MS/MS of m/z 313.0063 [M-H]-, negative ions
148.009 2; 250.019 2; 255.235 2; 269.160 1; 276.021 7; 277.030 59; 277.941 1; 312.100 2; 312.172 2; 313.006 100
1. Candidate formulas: C7H14ClF2O7P (+0.6 ppm), C13H7ClN6S (-1.8 ppm), C8H9F3N4O2S2 (+5.3 ppm), C8H15N2O5PS2 (-7.7 ppm); 95 CHNOPSFCl formulas within 10 ppm
2. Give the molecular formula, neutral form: C13H7ClN6S
3. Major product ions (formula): 277.030 C13H5N6S-
4. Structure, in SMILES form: N#Cc1cnc(Sc2nnc(-c3ccncc3)[nH]2)c(Cl)c1
5. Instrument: Bruker timsTOF Pro 2
6. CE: 20 eV
7. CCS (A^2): 237.1
